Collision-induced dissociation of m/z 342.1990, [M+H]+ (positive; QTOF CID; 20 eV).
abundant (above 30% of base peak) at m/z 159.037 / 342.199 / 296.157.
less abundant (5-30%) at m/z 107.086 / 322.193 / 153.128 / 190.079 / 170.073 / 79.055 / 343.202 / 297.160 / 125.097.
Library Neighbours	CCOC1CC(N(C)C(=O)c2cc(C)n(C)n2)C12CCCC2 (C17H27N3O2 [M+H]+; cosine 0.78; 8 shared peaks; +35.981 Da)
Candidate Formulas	C17H25F2N3O2 (+0.7 ppm), C18H29FNO2P (-0.8 ppm), C12H26ClF2N7 (+3.2 ppm), C23H23N3 (+7.4 ppm), C12H23F4N7 (-9.9 ppm); 31 CHNOPSFCl formulas within 10 ppm
Formula	C17H25F2N3O2
Fragments	322.193 C17H25FN3O2+; 296.157 C15H20F2N3O+; 190.079 C7H10F2N3O+; 159.037 C6H5F2N2O+; 153.128 C10H17O+
Neutral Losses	FH (hydrogen fluoride) to 322.193; C2H6O (ethanol) to 296.157
Groups	amide; pyrazole
Smiles	CCOC1CC(N(C)C(=O)c2cnn(C)c2C(F)F)C12CCCC2
